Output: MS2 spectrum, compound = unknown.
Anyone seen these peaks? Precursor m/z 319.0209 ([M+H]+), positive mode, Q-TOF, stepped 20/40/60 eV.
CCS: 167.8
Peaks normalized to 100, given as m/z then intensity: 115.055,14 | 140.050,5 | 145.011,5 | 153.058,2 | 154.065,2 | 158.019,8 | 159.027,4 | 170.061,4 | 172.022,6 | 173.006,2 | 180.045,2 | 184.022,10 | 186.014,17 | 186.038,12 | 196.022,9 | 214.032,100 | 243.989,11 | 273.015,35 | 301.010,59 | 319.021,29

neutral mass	318.0133
formula	C14H10N2O3S2
smiles	O=C(O)CSc1nc(O)c2c(-c3ccccc3)csc2n1
